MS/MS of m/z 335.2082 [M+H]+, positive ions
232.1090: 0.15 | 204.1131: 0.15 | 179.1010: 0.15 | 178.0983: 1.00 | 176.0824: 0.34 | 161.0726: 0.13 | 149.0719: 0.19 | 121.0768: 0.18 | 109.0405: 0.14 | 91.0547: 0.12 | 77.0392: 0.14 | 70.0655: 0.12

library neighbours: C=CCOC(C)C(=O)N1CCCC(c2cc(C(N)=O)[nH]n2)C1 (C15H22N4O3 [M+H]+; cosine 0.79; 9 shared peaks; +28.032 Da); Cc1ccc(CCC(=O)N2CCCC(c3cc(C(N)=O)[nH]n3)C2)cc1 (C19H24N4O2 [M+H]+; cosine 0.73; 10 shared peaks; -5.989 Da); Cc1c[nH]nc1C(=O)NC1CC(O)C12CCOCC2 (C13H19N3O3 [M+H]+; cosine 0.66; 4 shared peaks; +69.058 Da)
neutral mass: 334.2005
formula: C17H26N4O3
fragments: 232.1090 C12H14N3O2+, 204.1131 C11H14N3O+, 178.0983 C9H12N3O+, 176.0824 C9H10N3O+, 149.0719 C8H9N2O+, 121.0768 C7H9N2+, 109.0405 C5H5N2O+, 77.0392 C6H5+
rdbe: 7
groups: amide, piperidine, pyrazole
smiles: CC(OC1CCCC1)C(=O)N1CCCC(c2cc(C(N)=O)[nH]n2)C1
instrument: Bruker timsTOF Pro 2
collision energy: 60 eV
ccs: 180.8
